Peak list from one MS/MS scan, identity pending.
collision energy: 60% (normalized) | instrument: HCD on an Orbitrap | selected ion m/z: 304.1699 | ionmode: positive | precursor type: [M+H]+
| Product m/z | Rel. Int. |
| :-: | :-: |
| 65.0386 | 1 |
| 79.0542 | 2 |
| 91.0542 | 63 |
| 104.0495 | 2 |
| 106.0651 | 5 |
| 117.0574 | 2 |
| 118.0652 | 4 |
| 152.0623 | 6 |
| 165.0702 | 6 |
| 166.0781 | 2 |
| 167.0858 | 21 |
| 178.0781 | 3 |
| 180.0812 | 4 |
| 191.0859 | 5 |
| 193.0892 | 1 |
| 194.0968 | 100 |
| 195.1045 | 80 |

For [M+H]+ the neutral molecule weighs 304.1699 - 1.0073 = 303.1626.
For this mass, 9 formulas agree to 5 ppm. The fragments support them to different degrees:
C21H21NO +1.0 ppm, 100%
C11H19F2N7O +2.3 ppm, 99%
C18H22FNO2 -2.7 ppm, 61%
C9H24F2N5O2P -3.1 ppm, 44%
C21H21NO (+1.0 ppm, RDBE 12) gives the best fit to the product ions.
Main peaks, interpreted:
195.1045 C14H13N+, loss of C7H9O
194.0968 C14H12N+, loss of C7H10O
191.0859 C15H11+, loss of C6H11NO
167.0858 C13H11+, loss of C8H11NO
165.0702 C13H9+, loss of C8H13NO
106.0651 C7H8N+, loss of C14H14O
91.0542 C7H7+, loss of C14H15NO; benzyl/tropylium
Portions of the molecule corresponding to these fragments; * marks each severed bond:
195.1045 *C(N)C(*)(c1ccccc1)c1ccccc1
194.0968 *C(N)C(*)(c1ccccc1)c1ccccc1
167.0858 *C(*)(c1ccccc1)c1ccccc1
165.0702 *C(*)(c1ccccc1)c1ccccc1
The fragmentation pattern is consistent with NC(Cc1ccccc1)C(O)(c1ccccc1)c1ccccc1, formula C21H21NO.
